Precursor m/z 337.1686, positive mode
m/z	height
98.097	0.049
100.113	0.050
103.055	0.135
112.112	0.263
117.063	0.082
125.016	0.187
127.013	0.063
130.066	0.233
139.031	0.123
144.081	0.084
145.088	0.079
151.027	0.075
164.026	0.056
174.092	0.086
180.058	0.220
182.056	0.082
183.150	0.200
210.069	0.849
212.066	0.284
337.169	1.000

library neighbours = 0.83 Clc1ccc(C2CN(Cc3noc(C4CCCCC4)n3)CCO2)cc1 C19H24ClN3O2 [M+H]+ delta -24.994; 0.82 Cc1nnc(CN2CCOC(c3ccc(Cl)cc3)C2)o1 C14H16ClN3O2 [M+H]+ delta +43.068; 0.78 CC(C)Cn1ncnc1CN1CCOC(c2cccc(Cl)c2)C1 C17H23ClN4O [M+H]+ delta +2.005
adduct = [M+H]+
candidate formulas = C15H26ClFN2O3 (-0.8 ppm), C18H25ClN2O2 (+2.6 ppm), C13H25FN4O3S (-5.4 ppm); 45 CHNOPSFCl formulas within 10 ppm
formula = C18H25ClN2O2
precursor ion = C18H26ClN2O2+
fragments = 210.069 C11H13ClNO+, 183.150 C10H19N2O+, 180.058 C10H11ClN+, 130.066 C9H8N+, 112.112 C7H14N+
groups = amide; tertiary amine; benzene ring; morpholine; aryl chloride
name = 1-(azepan-1-yl)-2-[(2R)-2-(4-chlorophenyl)morpholin-4-yl]ethan-1-one
smiles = O=C(CN1CCOC(c2ccc(Cl)cc2)C1)N1CCCCCC1
instrument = Bruker timsTOF Pro 2
collision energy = 20/40/60 eV combined
ccs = 187.8
